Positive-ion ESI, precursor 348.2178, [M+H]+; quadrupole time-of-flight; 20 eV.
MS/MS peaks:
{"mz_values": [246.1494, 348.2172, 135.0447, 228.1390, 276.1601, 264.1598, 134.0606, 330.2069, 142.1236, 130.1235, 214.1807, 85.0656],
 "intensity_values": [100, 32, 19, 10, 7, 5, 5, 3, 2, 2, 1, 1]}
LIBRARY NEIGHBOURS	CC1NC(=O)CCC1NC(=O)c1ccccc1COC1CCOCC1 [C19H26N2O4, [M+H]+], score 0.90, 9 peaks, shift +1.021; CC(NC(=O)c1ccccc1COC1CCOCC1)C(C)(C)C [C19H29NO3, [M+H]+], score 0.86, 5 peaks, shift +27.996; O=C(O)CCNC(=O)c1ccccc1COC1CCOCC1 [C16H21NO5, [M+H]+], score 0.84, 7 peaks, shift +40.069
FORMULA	C20H29NO4
PRECURSOR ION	C20H30NO4+
SMILES	C1CC(O)CC(CNC(=O)c2ccccc2COC2CCOCC2)C1
